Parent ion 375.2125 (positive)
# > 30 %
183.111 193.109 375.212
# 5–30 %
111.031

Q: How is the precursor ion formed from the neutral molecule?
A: [M+H]+
Q: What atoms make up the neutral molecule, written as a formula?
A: C16H25F3N6O
Q: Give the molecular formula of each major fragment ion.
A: 193.109 C9H13N4O+; 183.111 C7H14F3N2+; 111.031 C3H3N4O+
Q: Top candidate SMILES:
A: CC1CN(C(=O)Nc2ncn(C3CCCCC3)n2)CCN1CC(F)(F)F
Q: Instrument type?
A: Bruker timsTOF Pro 2
Q: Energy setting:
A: 20 eV
Q: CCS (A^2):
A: 194.7
